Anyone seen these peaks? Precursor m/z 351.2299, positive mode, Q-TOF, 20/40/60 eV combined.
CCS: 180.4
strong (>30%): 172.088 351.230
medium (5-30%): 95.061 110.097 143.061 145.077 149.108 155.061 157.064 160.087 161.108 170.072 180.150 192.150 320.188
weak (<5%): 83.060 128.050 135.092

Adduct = [M+H]+
Candidate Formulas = C20H26N6 (+2.1 ppm), C16H32ClFN4O (-6.4 ppm), C20H31FN2S (+9.8 ppm); 26 CHNOPSFCl formulas within 10 ppm
Formula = C20H26N6
Groups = tertiary amine; benzene ring; piperidine; pyrazole; pyrimidine
Smiles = n1ccc(C2C(CNc3ncnc4cccc(C)c34)CCCN2C)n1C
